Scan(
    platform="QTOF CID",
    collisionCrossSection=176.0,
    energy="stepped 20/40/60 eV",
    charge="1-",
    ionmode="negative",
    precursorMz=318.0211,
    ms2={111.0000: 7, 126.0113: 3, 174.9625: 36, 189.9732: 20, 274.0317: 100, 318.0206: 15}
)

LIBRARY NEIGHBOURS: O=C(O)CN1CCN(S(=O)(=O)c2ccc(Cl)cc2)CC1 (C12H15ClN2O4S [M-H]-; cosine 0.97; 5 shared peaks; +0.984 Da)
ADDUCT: [M-H]-
FORMULA: C12H14ClNO5S
FRAGMENTS: 274.0317 C11H13ClNO3S-, 189.9732 C6H5ClNO2S-, 174.9625 C6H4ClO2S-, 111.0000 C6H4Cl-
SMILES: COC1(C(=O)O)CCN(S(=O)(=O)c2cccc(Cl)c2)C1
